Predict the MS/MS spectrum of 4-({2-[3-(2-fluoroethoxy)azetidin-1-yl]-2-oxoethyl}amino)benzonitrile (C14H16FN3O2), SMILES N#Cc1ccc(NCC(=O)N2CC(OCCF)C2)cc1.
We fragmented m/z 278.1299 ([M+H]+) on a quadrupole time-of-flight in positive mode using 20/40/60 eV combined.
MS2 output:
77.0392 ... 44
102.0345 ... 108
103.0421 ... 43
104.0501 ... 98
120.0825 ... 279
131.0608 ... 999
278.1297 ... 48
